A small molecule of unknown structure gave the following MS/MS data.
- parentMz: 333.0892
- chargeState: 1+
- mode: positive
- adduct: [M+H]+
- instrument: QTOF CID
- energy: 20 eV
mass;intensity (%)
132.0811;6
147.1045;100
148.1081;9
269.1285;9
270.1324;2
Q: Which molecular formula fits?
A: C16H16N2O4S
Q: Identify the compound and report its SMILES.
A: CCc1ccc2c(c1)CCN2S(=O)(=O)c1cc(C(=O)O)ccn1
